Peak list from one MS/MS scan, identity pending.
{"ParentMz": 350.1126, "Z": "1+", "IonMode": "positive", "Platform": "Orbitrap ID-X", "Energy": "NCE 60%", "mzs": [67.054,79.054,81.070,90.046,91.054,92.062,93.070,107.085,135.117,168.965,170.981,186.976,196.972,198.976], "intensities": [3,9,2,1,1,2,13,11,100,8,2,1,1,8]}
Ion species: [M+H]+. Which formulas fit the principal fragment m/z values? 198.976 C8H8BrO+, 168.965 C7H6Br+, 135.117 C10H15+, 107.085 C8H11+, 93.070 C7H9+, 79.054 C6H7+. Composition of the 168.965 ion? C7H6Br+. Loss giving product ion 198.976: C10H17N. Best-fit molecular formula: C18H24BrNO. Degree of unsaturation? 7. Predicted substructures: methoxy; secondary amine; benzene ring; aryl bromide. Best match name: ABMA. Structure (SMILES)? C1C2CC3CC(C2)CC1(NCc1cc(Br)ccc1OC)C3.
